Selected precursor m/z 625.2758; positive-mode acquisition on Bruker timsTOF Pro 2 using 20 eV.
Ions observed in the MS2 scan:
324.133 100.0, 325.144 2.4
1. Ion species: [2M+Na]+
2. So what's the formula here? C16H19N3O3
3. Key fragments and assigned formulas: 324.133 C16H19N3NaO3+
